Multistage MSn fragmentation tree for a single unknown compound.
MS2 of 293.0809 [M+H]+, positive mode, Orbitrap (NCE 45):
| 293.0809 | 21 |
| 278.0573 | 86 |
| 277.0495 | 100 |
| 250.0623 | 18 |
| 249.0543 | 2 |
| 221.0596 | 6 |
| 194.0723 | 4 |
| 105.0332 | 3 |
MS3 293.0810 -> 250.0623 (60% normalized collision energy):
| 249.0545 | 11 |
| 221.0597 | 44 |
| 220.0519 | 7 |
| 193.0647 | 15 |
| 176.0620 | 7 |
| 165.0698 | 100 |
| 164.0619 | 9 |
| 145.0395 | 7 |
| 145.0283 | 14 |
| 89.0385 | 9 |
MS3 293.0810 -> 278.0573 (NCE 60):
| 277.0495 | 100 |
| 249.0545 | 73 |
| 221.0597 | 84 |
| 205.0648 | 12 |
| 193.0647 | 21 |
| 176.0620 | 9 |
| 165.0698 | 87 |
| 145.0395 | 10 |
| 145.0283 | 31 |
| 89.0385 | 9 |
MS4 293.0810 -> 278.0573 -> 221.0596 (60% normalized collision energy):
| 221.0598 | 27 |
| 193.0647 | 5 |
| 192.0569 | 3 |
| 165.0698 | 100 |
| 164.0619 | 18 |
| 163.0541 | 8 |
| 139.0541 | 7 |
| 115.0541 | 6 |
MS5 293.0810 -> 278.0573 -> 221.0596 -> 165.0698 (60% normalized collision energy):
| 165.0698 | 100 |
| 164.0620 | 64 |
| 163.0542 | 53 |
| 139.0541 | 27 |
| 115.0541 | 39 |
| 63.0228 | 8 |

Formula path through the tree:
C18H13O4+ -(C2H3O)-> C16H10O3+
C18H13O4+ -(CH3)-> C17H10O4+
Formula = C18H12O4
Class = Phenylpropanoids and polyketides > Flavonoids
Name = Karanjin
Smiles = COc1c(-c2ccccc2)oc2c(ccc3occc32)c1=O
Reported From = Pongamia pinnata, Lonchocarpus heptaphyllus, Millettia pulchra, Millettia leucantha
